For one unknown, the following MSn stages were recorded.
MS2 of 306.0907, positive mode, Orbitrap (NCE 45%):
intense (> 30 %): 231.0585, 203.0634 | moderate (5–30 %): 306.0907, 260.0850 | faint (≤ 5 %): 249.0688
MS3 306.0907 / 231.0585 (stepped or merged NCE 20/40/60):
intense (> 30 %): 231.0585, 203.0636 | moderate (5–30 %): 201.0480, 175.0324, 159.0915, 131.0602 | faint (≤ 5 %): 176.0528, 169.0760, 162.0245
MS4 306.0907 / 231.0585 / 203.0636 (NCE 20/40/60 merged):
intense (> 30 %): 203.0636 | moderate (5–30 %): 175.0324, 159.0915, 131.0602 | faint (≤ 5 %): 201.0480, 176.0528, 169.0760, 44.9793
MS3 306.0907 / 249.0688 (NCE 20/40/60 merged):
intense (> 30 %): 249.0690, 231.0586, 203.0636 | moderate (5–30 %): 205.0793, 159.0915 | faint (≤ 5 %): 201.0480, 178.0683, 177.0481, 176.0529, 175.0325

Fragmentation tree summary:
C14H16N3O3S+, minus C2H5NO2 gives C12H11N2OS+, minus CO gives C11H11N2S+
C14H16N3O3S+, minus C2H3NO gives C12H13N2O2S+
1. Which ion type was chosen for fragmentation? [M+H]+
2. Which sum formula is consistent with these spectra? C14H15N3O3S
3. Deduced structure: Nc1c(C(=O)NCC(=O)O)sc2nc3c(cc12)CCCC3
